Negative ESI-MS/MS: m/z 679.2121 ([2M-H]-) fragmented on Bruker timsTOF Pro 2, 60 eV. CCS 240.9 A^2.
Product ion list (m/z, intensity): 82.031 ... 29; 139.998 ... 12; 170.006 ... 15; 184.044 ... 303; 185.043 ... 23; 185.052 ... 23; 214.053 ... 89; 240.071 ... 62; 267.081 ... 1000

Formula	C15H20N2O5S
Rdbe	7
Groups	carboxylic acid, amide, sulfonamide, benzene ring
Smiles	CN(C)S(=O)(=O)c1ccc(C(=O)N(CCC(=O)O)C2CC2)cc1
Name	3-{N-cyclopropyl-1-[4-(dimethylsulfamoyl)phenyl]formamido}propanoic acid
